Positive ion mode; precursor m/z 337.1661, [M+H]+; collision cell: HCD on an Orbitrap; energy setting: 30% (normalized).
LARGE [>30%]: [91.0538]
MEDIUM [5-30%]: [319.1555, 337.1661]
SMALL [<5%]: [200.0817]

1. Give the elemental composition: C19H20N4O2
2. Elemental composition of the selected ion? C19H21N4O2+
3. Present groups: amide, benzene ring, pyrazole
4. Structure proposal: O=C(Nc1ccn(Cc2ccccc2)n1)c1noc2c1CCCCC2
